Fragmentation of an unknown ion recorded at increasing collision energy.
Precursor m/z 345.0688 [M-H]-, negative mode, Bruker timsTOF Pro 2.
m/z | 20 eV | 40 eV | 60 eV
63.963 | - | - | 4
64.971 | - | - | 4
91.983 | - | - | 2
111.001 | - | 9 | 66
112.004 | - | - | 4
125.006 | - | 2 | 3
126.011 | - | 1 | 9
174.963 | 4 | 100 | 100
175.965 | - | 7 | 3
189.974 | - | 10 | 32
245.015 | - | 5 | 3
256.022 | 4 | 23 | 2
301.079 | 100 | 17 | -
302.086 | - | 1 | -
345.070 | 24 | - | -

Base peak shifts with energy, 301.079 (C13H18ClN2O2S-) first, then 174.963 (C6H4ClO2S-) at the top of the ramp.
Q: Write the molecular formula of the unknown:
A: C14H19ClN2O4S
Q: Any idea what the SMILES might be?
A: c1c(Cl)cccc1S(=O)(=O)N1CC(C(=O)O)CC(N(C)C)C1
